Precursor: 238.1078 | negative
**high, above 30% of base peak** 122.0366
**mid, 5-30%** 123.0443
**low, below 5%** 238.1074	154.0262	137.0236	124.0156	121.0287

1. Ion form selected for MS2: [M-H]-
2. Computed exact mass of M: 239.1158
3. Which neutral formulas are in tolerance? C7H18ClN5O2 (+0.7 ppm), C6H18N5O3P (+1.5 ppm), C10H19F2NOS (-1.9 ppm), C12H17NO4 (-2.9 ppm); 5 CHNOPSFCl formulas within 5 ppm
4. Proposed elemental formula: C12H17NO4
5. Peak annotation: 123.0443 C7H7O2-; 122.0366 C7H6O2-
6. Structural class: Phenethylamines
7. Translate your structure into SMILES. CCOC(=O)C(C)(N)Cc1ccc(O)c(O)c1
8. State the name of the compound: Methyldopate
9. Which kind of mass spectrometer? Orbitrap ID-X
10. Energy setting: 30% (normalized)
